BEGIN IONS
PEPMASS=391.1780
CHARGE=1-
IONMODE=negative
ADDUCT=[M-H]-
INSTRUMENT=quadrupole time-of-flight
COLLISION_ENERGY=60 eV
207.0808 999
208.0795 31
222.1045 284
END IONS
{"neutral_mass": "392.1848", "precursor_ion": "C22H23N4O3-", "fragments": "222.1045 C14H12N3-", "formula": "C22H24N4O3", "groups": "amide, lactam, alcohol, benzene ring, imidazole", "smiles": "Cn1c(-c2ccc(NC(=O)CN3CCCCC(O)C3=O)cc2)nc2ccccc21"}
